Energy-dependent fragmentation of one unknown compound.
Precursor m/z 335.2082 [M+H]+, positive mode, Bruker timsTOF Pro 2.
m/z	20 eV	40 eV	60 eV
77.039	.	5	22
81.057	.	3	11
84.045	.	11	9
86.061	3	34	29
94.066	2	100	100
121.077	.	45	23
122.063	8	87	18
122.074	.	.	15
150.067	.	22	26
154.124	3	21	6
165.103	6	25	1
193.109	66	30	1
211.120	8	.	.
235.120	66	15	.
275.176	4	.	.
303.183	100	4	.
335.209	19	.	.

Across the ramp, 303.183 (C16H23N4O2+) is the base peak at the low end and 94.066 (C6H8N+) at the high end.
What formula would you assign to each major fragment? 303.183 C16H23N4O2+; 235.120 C11H15N4O2+; 193.109 C9H13N4O+; 154.124 C9H16NO+; 150.067 C7H8N3O+; 122.074 C6H8N3+; 94.066 C6H8N+; 86.061 C4H8NO+. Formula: C17H26N4O3. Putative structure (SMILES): COC1CCCC1C1COCCN1C(=O)C1CCCc2[nH]nnc21. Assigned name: 4-[3-(2-methoxycyclopentyl)morpholine-4-carbonyl]-4,5,6,7-tetrahydro-1H-1,2,3-benzotriazole.
